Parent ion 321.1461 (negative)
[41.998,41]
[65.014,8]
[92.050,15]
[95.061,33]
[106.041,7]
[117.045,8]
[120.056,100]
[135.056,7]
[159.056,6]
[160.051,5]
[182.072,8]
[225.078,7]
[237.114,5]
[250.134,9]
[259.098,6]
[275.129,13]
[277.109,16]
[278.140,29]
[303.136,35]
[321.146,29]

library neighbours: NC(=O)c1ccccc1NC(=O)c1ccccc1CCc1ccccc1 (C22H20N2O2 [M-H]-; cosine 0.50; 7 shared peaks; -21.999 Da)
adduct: [M-H]-
neutral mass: 322.1542
candidate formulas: C9H22N8O3S (-0.6 ppm), C17H18N6O (-2.6 ppm), C14H27O6P (-3.6 ppm), C15H27ClO5 (-4.1 ppm); 20 CHNOPSFCl formulas within 5 ppm
formula: C17H18N6O
fragments: 303.136 C17H15N6-, 95.061 C5H7N2-, 41.998 CNO-
diagnostic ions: 41.998 = cyanate
smiles: n1c(C)cc(Nc2ccc(C(N)=O)cc2)nc1-n1nc(C)cc1C
instrument: Orbitrap ID-X
collision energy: NCE 60
